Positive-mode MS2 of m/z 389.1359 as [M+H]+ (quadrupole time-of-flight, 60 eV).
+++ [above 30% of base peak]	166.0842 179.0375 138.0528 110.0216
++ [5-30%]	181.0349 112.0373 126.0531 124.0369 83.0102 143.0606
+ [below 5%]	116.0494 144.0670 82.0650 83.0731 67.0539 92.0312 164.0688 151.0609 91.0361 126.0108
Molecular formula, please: C17H20ClF3N4O
Compound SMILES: Cn1c(CNC(=O)C2CCCN(CC(F)(F)F)C2)nc2cccc(Cl)c21
